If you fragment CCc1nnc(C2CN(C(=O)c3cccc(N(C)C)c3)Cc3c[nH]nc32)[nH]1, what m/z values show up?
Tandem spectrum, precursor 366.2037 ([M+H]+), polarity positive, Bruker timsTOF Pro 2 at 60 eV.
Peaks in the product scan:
Major | 105.058 [C7H7N+], 120.082 [C8H10N+], 202.110 [C10H12N5+]
Moderate | 77.040 [C6H5+], 79.056 [C6H7+], 91.055 [C7H7+], 92.050 [C6H6N+], 93.070, 103.055 [C8H7+], 104.050 [C7H6N+], 105.045 [C6H5N2+], 118.066 [C8H8N+], 119.061 [C7H7N2+], 148.077 [C9H10NO+], 174.104, 175.099 [C9H11N4+]
